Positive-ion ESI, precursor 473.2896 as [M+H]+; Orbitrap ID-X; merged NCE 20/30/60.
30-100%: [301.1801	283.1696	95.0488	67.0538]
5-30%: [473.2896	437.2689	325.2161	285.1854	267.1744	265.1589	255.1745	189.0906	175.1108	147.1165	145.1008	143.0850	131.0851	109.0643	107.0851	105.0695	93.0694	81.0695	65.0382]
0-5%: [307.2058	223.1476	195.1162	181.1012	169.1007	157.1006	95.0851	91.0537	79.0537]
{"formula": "C28H40O6", "groups": "lactone; ketone; alcohol; epoxide; steroid-type tetracycle", "smiles": "CC1=C(CO)C(=O)OC(C(C)C2CCC3C4CC5OC56C(O)CCC(=O)C6(C)C4CCC23C)C1", "name": "Dihydrowithaferin A"}
